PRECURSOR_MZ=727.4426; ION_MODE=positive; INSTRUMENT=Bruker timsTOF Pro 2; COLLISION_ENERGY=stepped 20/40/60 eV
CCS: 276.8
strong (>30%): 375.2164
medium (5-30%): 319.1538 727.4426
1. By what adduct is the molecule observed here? [2M+Na]+
2. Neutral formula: C21H28N4O
3. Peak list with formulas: 375.2164 C21H28N4NaO+; 319.1538 C17H20N4NaO+
4. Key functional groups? amide; benzene ring
5. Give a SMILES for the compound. Cc1ccccc1C1CC(N(C(=O)c2cn(C(C)(C)C)nn2)C2CC2)C1
